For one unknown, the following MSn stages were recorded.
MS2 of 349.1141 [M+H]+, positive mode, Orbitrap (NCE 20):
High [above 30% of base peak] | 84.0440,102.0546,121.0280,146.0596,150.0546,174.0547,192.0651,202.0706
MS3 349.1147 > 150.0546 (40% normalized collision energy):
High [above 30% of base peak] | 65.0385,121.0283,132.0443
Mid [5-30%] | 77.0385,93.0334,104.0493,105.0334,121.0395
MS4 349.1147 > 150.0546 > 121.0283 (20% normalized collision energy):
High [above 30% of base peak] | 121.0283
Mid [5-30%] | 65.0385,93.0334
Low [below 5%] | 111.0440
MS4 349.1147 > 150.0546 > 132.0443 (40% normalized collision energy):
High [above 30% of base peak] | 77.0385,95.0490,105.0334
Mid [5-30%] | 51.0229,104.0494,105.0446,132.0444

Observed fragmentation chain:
C15H17N4O6+ -(C7H9N3O4)-> C8H8NO2+ -(CH3N)-> C7H5O2+
C15H17N4O6+ -(C7H9N3O4)-> C8H8NO2+ -(H2O)-> C8H6NO+
- Which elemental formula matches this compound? C15H16N4O6
- Annotated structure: O=C(O)CCC(NC(=O)CCn1nnc2ccccc2c1=O)C(=O)O
